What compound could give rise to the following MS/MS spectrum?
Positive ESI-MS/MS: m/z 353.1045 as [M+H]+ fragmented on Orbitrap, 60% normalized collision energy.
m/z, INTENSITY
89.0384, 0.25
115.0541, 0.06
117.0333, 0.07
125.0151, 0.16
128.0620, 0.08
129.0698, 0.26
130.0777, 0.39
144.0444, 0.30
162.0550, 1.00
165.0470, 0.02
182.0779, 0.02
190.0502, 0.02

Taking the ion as [M+H]+, the neutral mass is 353.1045 - 1.0073 = 352.0972 Da.
formula_candidates=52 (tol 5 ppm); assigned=C20H17ClN2O2; error=-1.8 ppm; rdbe=13
Going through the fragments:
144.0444 C9H6NO+, loss of C11H12ClNO
130.0777 C10H10+, loss of C10H8ClN2O2
129.0698 C10H9+, loss of C10H9ClN2O2
128.0620 C10H8+, loss of C10H10ClN2O2
125.0151 C7H6Cl+, loss of C13H12N2O2; chlorobenzyl
115.0541 C9H7+, loss of C11H11ClN2O2
89.0384 C7H5+, loss of C13H13ClN2O2
Formula C20H17ClN2O2 - structure O=C(NC1CC(c2cccc(Cl)c2)C1)c1cc2ccccc2c(=O)[nH]1.
